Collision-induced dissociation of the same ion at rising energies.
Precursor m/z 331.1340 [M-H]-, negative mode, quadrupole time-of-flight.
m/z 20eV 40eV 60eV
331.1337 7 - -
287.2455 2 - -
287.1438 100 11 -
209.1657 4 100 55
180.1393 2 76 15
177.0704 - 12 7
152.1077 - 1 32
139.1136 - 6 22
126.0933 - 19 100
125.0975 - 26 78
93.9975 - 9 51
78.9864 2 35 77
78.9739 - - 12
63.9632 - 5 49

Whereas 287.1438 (C13H23N2O3S-) is the most intense fragment under gentle conditions, 126.0933 (C7H12NO-) prevails under harsh ones.
Can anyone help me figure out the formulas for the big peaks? 287.1438 C13H23N2O3S-; 209.1657 C12H21N2O-; 180.1393 C11H18NO-; 177.0704 C6H13N2O2S-; 152.1077 C9H14NO-; 126.0933 C7H12NO-; 93.9975 CH4NO2S-; 78.9864 CH3O2S-
Candidate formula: C14H24N2O5S
Assigned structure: CS(=O)(=O)N1CCC(NC(=O)C2(C(=O)O)CCCCC2)CC1
